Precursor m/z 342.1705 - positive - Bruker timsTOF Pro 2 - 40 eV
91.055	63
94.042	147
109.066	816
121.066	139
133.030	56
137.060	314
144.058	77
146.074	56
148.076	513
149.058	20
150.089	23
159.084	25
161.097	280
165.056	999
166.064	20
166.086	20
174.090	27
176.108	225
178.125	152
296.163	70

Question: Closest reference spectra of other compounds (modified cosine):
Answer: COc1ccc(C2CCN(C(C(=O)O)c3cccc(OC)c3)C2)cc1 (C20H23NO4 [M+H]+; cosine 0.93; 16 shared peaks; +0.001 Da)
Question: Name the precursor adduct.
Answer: [M+H]+
Question: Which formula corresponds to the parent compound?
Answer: C20H23NO4
Question: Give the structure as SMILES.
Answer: COc1cccc(C(C(=O)O)N2CCC(c3ccccc3OC)C2)c1
